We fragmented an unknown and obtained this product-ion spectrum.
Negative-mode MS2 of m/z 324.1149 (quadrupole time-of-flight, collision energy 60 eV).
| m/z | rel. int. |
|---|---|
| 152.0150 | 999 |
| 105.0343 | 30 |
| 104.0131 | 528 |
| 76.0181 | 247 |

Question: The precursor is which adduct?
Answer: [M-H]-
Question: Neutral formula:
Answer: C18H16FN3O2
Question: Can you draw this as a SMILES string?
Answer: COc1ccc(NC(=O)c2ccc3nc(C)c(C)nc3c2)cc1F
